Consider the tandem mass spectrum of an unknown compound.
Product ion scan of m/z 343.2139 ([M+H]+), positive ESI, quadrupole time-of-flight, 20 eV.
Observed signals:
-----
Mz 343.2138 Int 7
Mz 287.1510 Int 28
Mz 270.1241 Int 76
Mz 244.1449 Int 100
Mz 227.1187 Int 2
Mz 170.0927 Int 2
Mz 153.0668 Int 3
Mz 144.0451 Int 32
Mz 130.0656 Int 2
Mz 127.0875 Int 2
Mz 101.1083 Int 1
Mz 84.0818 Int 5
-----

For [M+H]+ the neutral molecule weighs 343.2139 - 1.0073 = 342.2066.
formula_candidates=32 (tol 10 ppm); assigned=C19H26N4O2; error=+3.1 ppm; rdbe=9
Fragment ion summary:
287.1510 C15H19N4O2+, loss of butene (C4H8)
270.1241 C15H16N3O2+, loss of C4H11N
244.1449 C14H18N3O+, loss of C5H9NO
153.0668 C7H9N2O2+, loss of C12H18N2
144.0451 C9H6NO+, loss of C10H21N3O
84.0818 C5H10N+, loss of C14H17N3O2; tetrahydropyridinium (piperidine type)
Everything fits CC(C)(C)NC(=O)N1CCC(NC(=O)c2cc3ccccc3[nH]2)CC1, a C19H26N4O2 molecule.
